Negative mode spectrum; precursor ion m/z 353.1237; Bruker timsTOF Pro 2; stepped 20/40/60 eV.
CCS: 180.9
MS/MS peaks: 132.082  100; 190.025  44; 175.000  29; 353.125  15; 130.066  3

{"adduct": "[M-H]-", "candidate_formulas": "C11H23FN6O2S2 (+0.5 ppm), C16H17F3N4O2 (+1.7 ppm), C15H22ClF3N2O2 (-3.4 ppm), C15H19FN4O5 (-8.4 ppm), C15H25ClF2N2OS (-9.7 ppm); 85 CHNOPSFCl formulas within 10 ppm", "formula": "C16H17F3N4O2", "groups": "urea, benzene ring, morpholine, pyrazole, trifluoromethyl", "smiles": "Cn1cc(NC(=O)N2CCOCC2c2ccccc2)c(C(F)(F)F)n1", "name": "N-[1-methyl-3-(trifluoromethyl)-1H-pyrazol-4-yl]-3-phenylmorpholine-4-carboxamide"}
